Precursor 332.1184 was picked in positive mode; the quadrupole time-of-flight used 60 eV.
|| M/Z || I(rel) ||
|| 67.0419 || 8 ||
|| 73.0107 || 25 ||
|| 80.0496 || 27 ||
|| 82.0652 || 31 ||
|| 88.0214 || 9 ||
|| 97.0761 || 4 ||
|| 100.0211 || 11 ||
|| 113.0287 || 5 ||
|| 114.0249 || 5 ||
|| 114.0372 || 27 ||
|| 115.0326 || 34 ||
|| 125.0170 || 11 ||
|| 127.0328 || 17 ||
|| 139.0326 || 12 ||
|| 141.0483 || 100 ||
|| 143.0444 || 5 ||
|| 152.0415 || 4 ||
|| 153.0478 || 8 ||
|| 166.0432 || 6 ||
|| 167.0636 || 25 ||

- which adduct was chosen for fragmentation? [M+H]+
- Uncharged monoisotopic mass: 331.1103
- What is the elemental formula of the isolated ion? C15H18N5O2S+
- Which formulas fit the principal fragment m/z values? 167.0636 C8H11N2S+; 141.0483 C6H9N2S+; 115.0326 C4H7N2S+; 82.0652 C5H8N+; 80.0496 C5H6N+
- Can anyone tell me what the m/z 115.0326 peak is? C4H7N2S+
- To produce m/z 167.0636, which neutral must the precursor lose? C7H7N3O2
- State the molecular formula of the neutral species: C15H17N5O2S
- How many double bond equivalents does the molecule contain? 10
- Groups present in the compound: tertiary amine; piperazine; furan; thiazole
- Report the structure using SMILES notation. Cc1csc(N2CCN(Cc3nc(-c4ccoc4)no3)CC2)n1
